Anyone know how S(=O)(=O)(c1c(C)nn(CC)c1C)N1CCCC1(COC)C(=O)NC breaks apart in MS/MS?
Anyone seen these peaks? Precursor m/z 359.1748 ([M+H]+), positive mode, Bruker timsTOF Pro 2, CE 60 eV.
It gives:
- 30-100%: 82.065 [C5H8N+], 114.092 [C6H12NO+]
- 5-30%: 67.042 [C4H5N+], 70.065 [C4H8N+], 80.049 [C5H6N+], 85.065 [C5H9O+], 86.060 [C4H8NO+], 95.060 [C5H7N2+], 187.054
- 0-5%: 65.039 [C5H5+], 67.054 [C5H7+], 97.076 [C5H9N2+], 109.077 [C6H9N2+], 123.092 [C7H11N2+], 139.087 [C7H11N2O+]
CCS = 178.8
